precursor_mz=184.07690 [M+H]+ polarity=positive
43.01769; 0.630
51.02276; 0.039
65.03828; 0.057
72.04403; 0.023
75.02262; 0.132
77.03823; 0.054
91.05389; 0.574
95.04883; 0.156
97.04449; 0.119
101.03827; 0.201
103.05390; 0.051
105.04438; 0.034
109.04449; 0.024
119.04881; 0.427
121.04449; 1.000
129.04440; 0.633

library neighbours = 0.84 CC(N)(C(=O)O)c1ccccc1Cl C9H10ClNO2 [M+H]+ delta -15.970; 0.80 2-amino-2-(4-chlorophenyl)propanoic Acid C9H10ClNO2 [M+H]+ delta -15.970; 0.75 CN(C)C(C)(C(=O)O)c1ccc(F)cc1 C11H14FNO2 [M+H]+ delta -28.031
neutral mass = 183.0696
formula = C9H10FNO2
fragments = 121.04449 C8H6F+, 119.04881 C8H7O+, 103.05390 C8H7+, 101.03827 C8H5+, 97.04449 C6H6F+, 77.03823 C6H5+, 75.02262 C6H3+, 43.01769 C2H3O+
diagnostic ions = 109.04449 = fluorobenzyl, 77.03823 = phenyl
smiles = CC(N)(C(=O)O)c1ccccc1F
name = 2-amino-2-(2-fluorophenyl)propanoic Acid
instrument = Orbitrap ID-X
collision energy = NCE 60
